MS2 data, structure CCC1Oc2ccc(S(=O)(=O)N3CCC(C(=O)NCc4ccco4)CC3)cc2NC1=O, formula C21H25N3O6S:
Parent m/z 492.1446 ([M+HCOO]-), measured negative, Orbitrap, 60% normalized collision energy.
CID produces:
abundant (30-100%): m/z 163.0629 [C9H9NO2-], 175.0628, 176.0708 [C10H10NO2-], 240.0325 [C10H10NO4S-], 255.0434 [C10H11N2O4S-]
less abundant (5-30%): m/z 107.0369 [C6H5NO-], 117.0213 [C7H3NO-], 123.0318 [C6H5NO2-], 133.0161 [C7H3NO2-], 162.0188, 170.9987 [C6H5NO3S-], 180.9829, 181.9907 [C7H4NO3S-], 185.0015 [C6H5N2O3S-], 207.1126 [C11H15N2O2-], 211.0297, 212.0377 [C9H10NO3S-], 227.0486 [C9H11N2O3S-], 378.1123 [C17H20N3O5S-], 418.1429 [C20H24N3O5S-]
